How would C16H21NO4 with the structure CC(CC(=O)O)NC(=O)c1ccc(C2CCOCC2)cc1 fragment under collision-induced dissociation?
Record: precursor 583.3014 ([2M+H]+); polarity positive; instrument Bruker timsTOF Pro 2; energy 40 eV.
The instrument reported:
MINOR (below 5%) | 86.061 [C4H8NO+]
MODERATE (5-30%) | 232.135 [C14H18NO2+], 274.145 [C16H20NO3+]
MAJOR (above 30% of base peak) | 189.092 [C12H13O2+], 292.155 [C16H22NO4+]
